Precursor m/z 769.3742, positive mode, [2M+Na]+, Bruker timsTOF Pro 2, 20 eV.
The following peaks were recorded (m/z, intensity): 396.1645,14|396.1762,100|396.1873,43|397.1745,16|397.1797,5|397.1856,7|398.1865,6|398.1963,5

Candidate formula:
C19H24FN5O2
